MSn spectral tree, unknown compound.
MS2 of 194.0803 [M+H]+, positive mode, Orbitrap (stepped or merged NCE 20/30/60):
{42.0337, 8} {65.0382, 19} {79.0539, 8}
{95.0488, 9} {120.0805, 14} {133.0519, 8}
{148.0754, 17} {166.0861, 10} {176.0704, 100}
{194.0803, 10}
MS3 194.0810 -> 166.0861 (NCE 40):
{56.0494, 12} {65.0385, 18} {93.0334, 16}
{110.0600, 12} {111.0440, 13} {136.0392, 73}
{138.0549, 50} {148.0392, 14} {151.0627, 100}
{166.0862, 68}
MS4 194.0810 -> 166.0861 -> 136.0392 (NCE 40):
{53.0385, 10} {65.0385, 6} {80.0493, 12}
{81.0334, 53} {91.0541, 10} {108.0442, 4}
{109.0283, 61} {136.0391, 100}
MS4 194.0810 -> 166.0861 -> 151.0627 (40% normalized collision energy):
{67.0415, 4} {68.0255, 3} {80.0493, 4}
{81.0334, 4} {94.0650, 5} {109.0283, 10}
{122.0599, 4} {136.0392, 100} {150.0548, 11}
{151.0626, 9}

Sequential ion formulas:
C10H12NO3+ -(CO)-> C9H12NO2+ -(C2H6)-> C7H6NO2+
C10H12NO3+ -(CO)-> C9H12NO2+ -(CH3)-> C8H9NO2+
1. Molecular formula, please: C10H11NO3
2. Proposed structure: CN1CCOc2c(C(=O)O)cccc21
